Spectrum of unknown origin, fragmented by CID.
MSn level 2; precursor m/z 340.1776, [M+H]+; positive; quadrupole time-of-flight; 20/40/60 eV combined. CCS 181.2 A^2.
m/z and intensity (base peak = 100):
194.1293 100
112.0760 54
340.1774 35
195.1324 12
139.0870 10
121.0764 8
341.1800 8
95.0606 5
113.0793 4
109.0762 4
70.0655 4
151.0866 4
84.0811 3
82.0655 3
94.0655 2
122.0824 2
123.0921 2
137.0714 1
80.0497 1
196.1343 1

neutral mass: 339.1695
precursor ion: C18H22N5O2+
fragments: 194.1293 C10H16N3O+, 151.0866 C8H11N2O+, 139.0870 C7H11N2O+, 121.0764 C7H9N2+, 112.0760 C6H10NO+, 109.0762 C6H9N2+, 95.0606 C5H7N2+, 70.0655 C4H8N+
formula: C18H21N5O2
rdbe: 11
groups: tertiary amine, benzene ring, morpholine, pyrazole
smiles: Cc1cnn(CC2CN(Cc3nnc(-c4ccccc4)o3)CCO2)c1
